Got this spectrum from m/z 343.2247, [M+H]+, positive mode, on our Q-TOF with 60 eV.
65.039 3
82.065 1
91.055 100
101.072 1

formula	C18H26N6O
fragments	91.055 C7H7+, 65.039 C5H5+
diagnostic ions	91.055 = benzyl/tropylium
rdbe	9
name	1-(1-benzyl-4-methylpyrrolidin-3-yl)-3-[1-(1H-1,2,4-triazol-1-yl)propan-2-yl]urea
smiles	CC(Cn1cncn1)NC(=O)NC1CN(Cc2ccccc2)CC1C
